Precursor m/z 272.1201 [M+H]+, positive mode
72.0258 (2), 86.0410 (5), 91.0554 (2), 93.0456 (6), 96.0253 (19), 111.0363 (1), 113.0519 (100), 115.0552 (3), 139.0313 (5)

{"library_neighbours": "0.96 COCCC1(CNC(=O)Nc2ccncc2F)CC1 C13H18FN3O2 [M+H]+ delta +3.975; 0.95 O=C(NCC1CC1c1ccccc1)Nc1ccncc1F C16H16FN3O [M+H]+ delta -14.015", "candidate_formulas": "C12H15F2N3O2 (-1.5 ppm), C15H14FN3O (+2.7 ppm), C11H23Cl2NO2 (+8.3 ppm), C12H18FN3OS (-9.7 ppm); 21 CHNOPSFCl formulas within 10 ppm", "formula": "C15H14FN3O", "smiles": "c1cc(NC(=O)NC2CC2c2ccccc2)c(F)cn1", "instrument": "Bruker timsTOF Pro 2", "collision_energy": "60 eV", "ccs": "164.2"}
